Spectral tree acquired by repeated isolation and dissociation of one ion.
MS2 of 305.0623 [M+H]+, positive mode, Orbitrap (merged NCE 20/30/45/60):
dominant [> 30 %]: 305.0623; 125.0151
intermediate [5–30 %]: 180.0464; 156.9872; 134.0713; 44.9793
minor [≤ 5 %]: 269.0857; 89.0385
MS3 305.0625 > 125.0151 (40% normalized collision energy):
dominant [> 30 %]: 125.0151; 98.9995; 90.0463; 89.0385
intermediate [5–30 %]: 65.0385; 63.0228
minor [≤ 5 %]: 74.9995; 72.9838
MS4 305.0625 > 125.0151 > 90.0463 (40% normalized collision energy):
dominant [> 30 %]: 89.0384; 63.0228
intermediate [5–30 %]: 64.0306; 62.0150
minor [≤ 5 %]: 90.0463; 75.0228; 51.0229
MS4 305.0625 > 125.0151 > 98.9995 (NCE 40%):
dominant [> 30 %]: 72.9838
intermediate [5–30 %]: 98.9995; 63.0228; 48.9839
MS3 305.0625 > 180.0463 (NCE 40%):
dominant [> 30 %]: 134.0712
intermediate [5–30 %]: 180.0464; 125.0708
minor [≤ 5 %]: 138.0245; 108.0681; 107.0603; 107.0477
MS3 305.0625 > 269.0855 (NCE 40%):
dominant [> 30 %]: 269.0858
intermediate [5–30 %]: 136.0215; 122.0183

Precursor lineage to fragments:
C14H14ClN4S+ -(C7H8N4S)-> C7H6Cl+ -(Cl)-> C7H6+
C14H14ClN4S+ -(C7H8N4S)-> C7H6Cl+ -(C2H2)-> C5H4Cl+
C14H14ClN4S+ -(C7H6Cl)-> C7H8N4S+
C14H14ClN4S+ -(ClH)-> C14H13N4S+
formula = C14H13ClN4S
smiles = c1(SCc2ccccc2Cl)nnc2nc(C)cc(C)n12
